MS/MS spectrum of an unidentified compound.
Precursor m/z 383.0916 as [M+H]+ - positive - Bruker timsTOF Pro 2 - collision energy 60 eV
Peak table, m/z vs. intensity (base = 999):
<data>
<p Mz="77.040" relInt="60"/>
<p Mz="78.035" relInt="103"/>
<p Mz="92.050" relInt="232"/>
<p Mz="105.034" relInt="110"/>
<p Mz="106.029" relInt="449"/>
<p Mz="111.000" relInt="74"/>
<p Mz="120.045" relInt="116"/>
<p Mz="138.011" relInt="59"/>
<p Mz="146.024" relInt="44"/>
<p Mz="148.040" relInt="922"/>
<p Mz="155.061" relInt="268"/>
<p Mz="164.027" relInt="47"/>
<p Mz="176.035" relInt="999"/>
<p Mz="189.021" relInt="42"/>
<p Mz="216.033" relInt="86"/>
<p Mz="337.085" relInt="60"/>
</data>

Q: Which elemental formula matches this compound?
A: C19H15ClN4O3
Q: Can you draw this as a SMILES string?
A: O=C(Nc1nn(-c2ccccc2Cl)cc1C)c1ccc2c(c1)NC(=O)CO2
